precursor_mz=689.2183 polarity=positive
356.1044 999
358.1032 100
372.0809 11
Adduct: [2M+Na]+
Neutral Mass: 333.1147
Formula: C16H19N3O3S
Precursor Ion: C32H38N6NaO6S2+
Instrument: Bruker timsTOF Pro 2
Collision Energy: 20 eV
Ccs: 248.6
